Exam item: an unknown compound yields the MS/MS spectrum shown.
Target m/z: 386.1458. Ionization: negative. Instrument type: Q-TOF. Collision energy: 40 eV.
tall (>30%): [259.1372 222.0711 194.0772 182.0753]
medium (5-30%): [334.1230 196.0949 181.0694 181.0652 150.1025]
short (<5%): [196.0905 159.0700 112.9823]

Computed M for [M-H]-: 386.1458 + 1.0073 = 387.1531
Got 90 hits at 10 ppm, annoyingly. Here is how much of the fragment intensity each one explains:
C12H22N9O4P -0.4 ppm, 96%
C19H22FN5OS +0.4 ppm, 100%
C17H24F2N3O3P +1.9 ppm, 100%
C16H23F2N5O2S -2.5 ppm, 100%
C17H27FN3O2PS -3.8 ppm, 100%
Fragment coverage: C19H22FN5OS equals C17H24F2N3O3P. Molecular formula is C19H22FN5OS (+0.4 ppm, RDBE 11).
Explaining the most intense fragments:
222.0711 C10H12N3OS-, loss of C9H9FN2
182.0753 C8H12N3S-, loss of C11H9FN2O
150.1025 C8H12N3-, loss of C11H9FN2OS
Our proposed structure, O=C(CSc1nnc(CC2CCCC2)[nH]1)N(CCC#N)c1ccc(F)cc1, matches the formula C19H22FN5OS.
